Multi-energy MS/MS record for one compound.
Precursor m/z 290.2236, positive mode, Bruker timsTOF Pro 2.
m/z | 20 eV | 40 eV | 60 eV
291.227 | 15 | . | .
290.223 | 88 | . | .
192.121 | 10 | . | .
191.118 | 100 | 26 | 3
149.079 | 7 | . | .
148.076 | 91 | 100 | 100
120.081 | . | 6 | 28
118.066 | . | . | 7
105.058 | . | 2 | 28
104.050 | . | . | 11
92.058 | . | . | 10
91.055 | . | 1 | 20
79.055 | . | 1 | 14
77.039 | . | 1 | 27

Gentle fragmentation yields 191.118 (C11H15N2O+) as the main ion, while stronger fragmentation makes 148.076 (C9H10NO+) the main ion.
ADDUCT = [M+H]+
FRAGMENTS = 191.118 C11H15N2O+; 148.076 C9H10NO+; 120.081 C8H10N+; 105.058 C7H7N+; 104.050 C7H6N+; 91.055 C7H7+; 79.055 C6H7+; 77.039 C6H5+
FORMULA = C17H27N3O
NAME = 4-(dimethylamino)-N-[2-(4-methylpiperidin-1-yl)ethyl]benzamide
SMILES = c1cc(N(C)C)ccc1C(=O)NCCN1CCC(C)CC1
